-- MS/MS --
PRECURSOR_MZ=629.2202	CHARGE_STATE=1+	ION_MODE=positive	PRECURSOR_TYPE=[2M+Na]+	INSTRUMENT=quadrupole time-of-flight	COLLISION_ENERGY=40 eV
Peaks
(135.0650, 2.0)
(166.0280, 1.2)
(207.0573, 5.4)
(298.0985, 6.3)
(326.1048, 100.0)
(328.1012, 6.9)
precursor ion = C28H34N10NaO2S2+
fragments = 326.1048 C14H17N5NaOS+
formula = C14H17N5OS
rdbe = 9
smiles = N(CC=C)C(=O)C(C)SCc1nnnn1-c1ccccc1
